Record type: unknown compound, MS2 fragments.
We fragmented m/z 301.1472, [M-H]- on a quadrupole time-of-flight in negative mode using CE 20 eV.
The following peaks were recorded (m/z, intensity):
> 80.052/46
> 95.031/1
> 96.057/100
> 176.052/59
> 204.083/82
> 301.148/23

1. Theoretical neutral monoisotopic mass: 302.1543
2. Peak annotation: 204.083 C12H11FNO-; 176.052 C10H7FNO-
3. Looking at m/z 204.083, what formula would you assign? C12H11FNO-
4. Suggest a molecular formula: C16H19FN4O
5. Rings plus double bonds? 9
6. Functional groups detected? urea; benzene ring; pyrazole; aryl fluoride
7. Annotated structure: Cn1cc(NC(=O)NC(c2ccc(F)cc2)C2CCC2)cn1
